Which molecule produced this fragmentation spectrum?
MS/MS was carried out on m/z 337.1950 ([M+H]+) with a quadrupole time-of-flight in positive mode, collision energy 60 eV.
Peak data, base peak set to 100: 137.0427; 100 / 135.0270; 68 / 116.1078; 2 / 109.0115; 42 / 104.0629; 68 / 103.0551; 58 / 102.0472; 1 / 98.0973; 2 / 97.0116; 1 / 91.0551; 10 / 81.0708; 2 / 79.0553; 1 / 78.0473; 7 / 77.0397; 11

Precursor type [M+H]+; M(neutral) = 337.1950 - 1.0073 = 336.1877 Da.
formula_candidates=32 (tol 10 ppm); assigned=C18H28N2O2S; error=+1.7 ppm; rdbe=6
Main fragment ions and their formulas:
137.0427 C8H9S+, loss of C10H20N2O2
135.0270 C8H7S+, loss of C10H22N2O2
109.0115 C6H5S+, loss of C12H24N2O2
104.0629 C8H8+, loss of C10H21N2O2S
103.0551 C8H7+, loss of C10H22N2O2S
91.0551 C7H7+, loss of C11H22N2O2S; benzyl/tropylium
77.0397 C6H5+, loss of C12H24N2O2S; phenyl
Fragment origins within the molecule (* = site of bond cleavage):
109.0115 *Sc1ccc(*)cc1
104.0629 *c1ccc(C(*)C)cc1
103.0551 *c1ccc(C(*)C)cc1
77.0397 *c1ccc(*)cc1
So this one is 4-(hydroxymethyl)-N-{1-[4-(propan-2-ylsulfanyl)phenyl]ethyl}piperidine-1-carboxamide, C18H28N2O2S, with SMILES CC(C)Sc1ccc(C(C)NC(=O)N2CCC(CO)CC2)cc1.
